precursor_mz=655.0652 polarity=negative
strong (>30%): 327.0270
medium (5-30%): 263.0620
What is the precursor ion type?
[2M-H]-
Candidate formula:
C13H13FN2O3S2
MS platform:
Bruker timsTOF Pro 2
Energy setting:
40 eV
Collision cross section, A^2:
222.5
